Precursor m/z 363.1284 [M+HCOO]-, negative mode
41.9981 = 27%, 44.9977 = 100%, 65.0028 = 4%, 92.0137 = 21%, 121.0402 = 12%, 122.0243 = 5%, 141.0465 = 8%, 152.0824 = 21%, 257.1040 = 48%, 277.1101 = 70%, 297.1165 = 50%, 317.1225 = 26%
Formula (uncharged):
C13H17F3N4O2
Structure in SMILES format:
CC(C(=O)N1CC(C(N)=O)C(C(F)(F)F)C1)c1cnn(C)c1
MS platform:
Orbitrap ID-X
Energy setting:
NCE 15/20/60 merged
